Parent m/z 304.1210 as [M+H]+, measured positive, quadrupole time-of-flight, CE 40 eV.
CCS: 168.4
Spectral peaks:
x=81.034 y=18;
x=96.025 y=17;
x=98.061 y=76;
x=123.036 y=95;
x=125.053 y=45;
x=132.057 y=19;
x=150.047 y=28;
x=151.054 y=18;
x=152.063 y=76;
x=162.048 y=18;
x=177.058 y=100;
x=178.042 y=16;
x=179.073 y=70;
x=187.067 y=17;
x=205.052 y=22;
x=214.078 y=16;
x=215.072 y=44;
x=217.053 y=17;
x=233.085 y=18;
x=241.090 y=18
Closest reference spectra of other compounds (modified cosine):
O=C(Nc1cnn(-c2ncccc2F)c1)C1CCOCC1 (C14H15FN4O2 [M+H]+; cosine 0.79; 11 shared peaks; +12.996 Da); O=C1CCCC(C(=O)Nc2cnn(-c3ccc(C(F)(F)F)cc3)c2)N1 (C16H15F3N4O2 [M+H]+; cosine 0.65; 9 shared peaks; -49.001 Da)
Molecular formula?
C14H14FN5O2
Fragment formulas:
241.090 C13H10FN4+, 233.085 C11H10FN4O+, 205.052 C9H6FN4O+, 179.073 C8H8FN4+, 177.058 C8H6FN4+, 162.048 C8H5FN3+, 98.061 C5H8NO+, 81.034 C5H5O+
Proposed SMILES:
NC(=O)C1CCC1C(=O)Nc1cnn(-c2ncccc2F)c1
